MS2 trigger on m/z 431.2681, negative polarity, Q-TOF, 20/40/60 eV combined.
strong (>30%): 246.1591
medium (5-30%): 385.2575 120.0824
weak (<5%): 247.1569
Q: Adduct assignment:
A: [M+HCOO]-
Q: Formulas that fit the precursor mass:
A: C20H39N2O3P (+0.2 ppm), C21H39ClN2O2 (-0.3 ppm), C22H34N4O2 (+4.5 ppm); 25 CHNOPSFCl formulas within 10 ppm
Q: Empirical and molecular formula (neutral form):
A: C22H34N4O2
Q: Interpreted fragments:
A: 385.2575 C22H33N4O2-, 247.1569 C13H19N4O-, 246.1591 C14H20N3O-, 120.0824 C8H10N-
Q: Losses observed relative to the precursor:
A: CH2O2 (formic acid from the adduct) to 385.2575
Q: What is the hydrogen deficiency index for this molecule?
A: 8
Q: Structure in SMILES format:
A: CCc1ccccc1NC(=O)CN1CCN(C(=O)NC2CCC(C)CC2)CC1
